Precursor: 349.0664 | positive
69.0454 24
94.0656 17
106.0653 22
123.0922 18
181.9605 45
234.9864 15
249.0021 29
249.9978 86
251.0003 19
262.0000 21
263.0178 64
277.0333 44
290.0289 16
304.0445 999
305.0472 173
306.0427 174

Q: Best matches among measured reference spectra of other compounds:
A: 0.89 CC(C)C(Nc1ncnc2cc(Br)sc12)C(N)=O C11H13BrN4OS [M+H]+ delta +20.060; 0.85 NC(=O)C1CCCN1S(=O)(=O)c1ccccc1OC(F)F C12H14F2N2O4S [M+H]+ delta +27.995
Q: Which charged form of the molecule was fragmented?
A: [M+H]+
Q: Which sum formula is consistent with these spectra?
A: C15H17BrN4O
Q: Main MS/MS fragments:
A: 304.0445 C14H15BrN3+; 249.9978 C10H9BrN3+
Q: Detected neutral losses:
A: CH3NO (formamide (or NH3 + CO)) to 304.0445
Q: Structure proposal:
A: CC(C)C(Nc1ccnc(-c2ccc(Br)cc2)n1)C(N)=O
Q: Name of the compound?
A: (2R)-2-{[2-(4-bromophenyl)pyrimidin-4-yl]amino}-3-methylbutanamide
Q: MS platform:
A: Bruker timsTOF Pro 2
Q: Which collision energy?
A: 40 eV
Q: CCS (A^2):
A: 178.8
